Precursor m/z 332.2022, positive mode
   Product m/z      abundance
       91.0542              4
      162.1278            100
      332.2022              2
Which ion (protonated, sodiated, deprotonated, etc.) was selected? [M+H]+. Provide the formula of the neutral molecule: C23H25NO. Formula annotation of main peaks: 162.1278 C11H16N+, 91.0542 C7H7+. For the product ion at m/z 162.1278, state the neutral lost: C12H10O. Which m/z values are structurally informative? 91.0542 = benzyl/tropylium. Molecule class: Naphthalenes. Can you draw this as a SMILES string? c1ccc(CN(CCC(=O)c2ccc3ccccc3c2)C(C)C)cc1. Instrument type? Orbitrap ID-X. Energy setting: 20% (normalized).
